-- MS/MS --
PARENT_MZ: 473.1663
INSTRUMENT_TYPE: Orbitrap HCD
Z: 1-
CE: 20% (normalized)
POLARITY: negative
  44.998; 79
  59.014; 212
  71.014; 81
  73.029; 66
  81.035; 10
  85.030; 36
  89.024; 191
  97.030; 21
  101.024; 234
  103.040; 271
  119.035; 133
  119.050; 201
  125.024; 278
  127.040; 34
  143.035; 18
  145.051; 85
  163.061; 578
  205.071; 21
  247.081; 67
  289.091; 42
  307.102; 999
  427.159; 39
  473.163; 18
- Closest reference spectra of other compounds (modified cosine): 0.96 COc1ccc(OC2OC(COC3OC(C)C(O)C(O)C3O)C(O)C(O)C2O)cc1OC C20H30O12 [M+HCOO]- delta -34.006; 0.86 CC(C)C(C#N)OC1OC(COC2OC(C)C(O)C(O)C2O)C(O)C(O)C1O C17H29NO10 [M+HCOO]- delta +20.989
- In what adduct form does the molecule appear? [M+HCOO]-
- Neutral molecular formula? C20H28O10
- Determine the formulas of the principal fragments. 163.061 C6H11O5-, 125.024 C6H5O3-, 119.050 C8H7O-, 119.035 C4H7O4-, 103.040 C4H7O3-, 101.024 C4H5O3-, 89.024 C3H5O3-, 59.014 C2H3O2-
- Key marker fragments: 59.014 = acetate or sugar cross-ring ion
- Calc. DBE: 7
- Chemical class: Carbohydrates and carbohydrate conjugates
- Substructures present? alcohol; glycoside; benzene ring
- Name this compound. beta-D-Glucopyranoside, 4-ethenylphenyl 6-O-(6-deoxy-alpha-L-mannopyranosyl)-
- Deduced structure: C=Cc1ccc(OC2OC(COC3OC(C)C(O)C(O)C3O)C(O)C(O)C2O)cc1
